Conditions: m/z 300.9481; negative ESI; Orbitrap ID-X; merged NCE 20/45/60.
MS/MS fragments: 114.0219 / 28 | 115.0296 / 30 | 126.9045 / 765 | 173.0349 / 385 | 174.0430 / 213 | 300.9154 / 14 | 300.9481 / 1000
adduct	[M-H]-
precursor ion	C9H6IN2O2-
fragments	174.0430 C9H6N2O2-; 173.0349 C9H5N2O2-; 126.9045 I-
neutral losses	I (an iodine radical) to 174.0430; HI (hydrogen iodide) to 173.0349
formula	C9H7IN2O2
rdbe	7
smiles	COC(=O)c1ccc2n[nH]c(I)c2c1
